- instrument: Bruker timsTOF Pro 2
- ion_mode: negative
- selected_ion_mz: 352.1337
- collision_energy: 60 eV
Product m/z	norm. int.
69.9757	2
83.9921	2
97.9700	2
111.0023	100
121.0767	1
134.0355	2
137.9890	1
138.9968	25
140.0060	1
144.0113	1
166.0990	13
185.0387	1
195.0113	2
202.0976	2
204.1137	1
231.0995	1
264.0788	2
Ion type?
[M-H]-
Which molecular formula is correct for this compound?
C16H23N3O4S
Tentative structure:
CC(=O)NC(C(=O)Nc1nc(C)c(C(=O)OCC)s1)C1CCCC1
